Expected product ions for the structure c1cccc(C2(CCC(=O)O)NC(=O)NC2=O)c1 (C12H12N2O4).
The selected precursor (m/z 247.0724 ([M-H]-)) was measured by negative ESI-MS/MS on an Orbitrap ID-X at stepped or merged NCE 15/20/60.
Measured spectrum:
strong (>30%): 175.0500 [C9H7N2O2-]
medium (5-30%): 247.0706 [C12H11N2O4-] 176.0702 [C10H10NO2-] 41.9979 [CNO-]
weak (<5%): 132.0808 [C9H10N-]
